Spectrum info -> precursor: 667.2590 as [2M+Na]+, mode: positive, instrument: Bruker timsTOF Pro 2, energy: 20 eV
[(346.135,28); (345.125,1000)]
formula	C16H22N2O3S
precursor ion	C32H44N4NaO6S2+
fragments	345.125 C16H22N2NaO3S+
